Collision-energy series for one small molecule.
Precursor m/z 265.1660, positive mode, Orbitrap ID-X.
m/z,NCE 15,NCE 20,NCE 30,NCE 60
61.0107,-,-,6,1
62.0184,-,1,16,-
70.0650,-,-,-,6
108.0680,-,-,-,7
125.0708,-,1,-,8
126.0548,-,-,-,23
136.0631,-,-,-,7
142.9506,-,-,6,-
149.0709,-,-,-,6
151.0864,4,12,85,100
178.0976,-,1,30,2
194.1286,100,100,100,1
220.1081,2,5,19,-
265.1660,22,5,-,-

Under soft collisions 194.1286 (C10H16N3O+) leads; under hard collisions 151.0864 (C8H11N2O+) leads.
{"adduct": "[M+H]+", "formula": "C13H20N4O2", "smiles": "CCNC(=O)N1CCN(c2cc(OC)ccn2)CC1"}
